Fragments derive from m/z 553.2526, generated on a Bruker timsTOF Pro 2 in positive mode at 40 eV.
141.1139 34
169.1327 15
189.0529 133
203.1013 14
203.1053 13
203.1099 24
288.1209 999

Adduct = [2M+Na]+
Formula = C14H19NO4
Smiles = C(NC(=O)c1ccccc1OCC)(C(=O)O)C(C)C
Name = (2S)-2-[(2-ethoxyphenyl)formamido]-3-methylbutanoic acid
